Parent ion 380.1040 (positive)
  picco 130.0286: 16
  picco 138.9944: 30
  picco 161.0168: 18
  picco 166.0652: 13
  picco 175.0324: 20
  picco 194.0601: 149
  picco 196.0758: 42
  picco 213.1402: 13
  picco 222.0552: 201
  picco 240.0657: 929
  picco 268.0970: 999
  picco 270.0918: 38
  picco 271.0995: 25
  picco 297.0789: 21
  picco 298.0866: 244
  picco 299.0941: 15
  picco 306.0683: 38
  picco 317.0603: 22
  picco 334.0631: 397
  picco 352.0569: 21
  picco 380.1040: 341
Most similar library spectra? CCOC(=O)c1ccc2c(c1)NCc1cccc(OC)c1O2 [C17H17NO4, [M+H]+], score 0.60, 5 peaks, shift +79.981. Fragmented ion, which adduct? [M+H]+. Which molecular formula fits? C22H18ClNO3. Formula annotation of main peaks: 334.0631 C20H13ClNO2+; 298.0866 C20H12NO2+; 268.0970 C16H14NO3+; 240.0657 C14H10NO3+; 222.0552 C14H8NO2+. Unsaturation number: 14. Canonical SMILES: C12=C(C(=O)c3ccccc31)C(c1cccc(Cl)c1)C(C(=O)OCC)=C(C)N2. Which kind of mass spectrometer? Orbitrap ID-X. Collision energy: merged NCE 20/30/60.
